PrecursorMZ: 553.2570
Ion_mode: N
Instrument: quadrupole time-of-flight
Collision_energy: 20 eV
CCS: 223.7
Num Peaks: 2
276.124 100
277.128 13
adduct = [2M-H]-
formula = C15H19NO4
fragments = 276.124 C15H18NO4-
groups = carboxylic acid; amide; benzene ring
smiles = Cc1cc2c(cc1C)OC(C(=O)NCC(C)C(=O)O)C2
name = 3-[(5,6-dimethyl-2,3-dihydro-1-benzofuran-2-yl)formamido]-2-methylpropanoic acid
